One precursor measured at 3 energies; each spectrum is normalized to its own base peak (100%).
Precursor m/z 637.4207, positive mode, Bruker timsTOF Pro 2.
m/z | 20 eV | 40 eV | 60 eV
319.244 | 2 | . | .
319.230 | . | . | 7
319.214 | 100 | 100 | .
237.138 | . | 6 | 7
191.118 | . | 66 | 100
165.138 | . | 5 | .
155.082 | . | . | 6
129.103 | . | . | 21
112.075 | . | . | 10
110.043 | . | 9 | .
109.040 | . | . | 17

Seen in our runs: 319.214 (C17H27N4O2+) tops the low-energy scan, 191.118 (C11H15N2O+) tops the high-energy scan.
What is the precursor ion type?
[2M+H]+
For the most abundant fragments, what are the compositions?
319.214 C17H27N4O2+; 191.118 C11H15N2O+; 129.103 C6H13N2O+; 112.075 C6H10NO+; 109.040 C5H5N2O+
Proposed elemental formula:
C17H26N4O2
Propose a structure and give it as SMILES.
Cc1c(C(=O)N2CC(C)C(C(N)=O)C2)cnn1C1CCCCC1
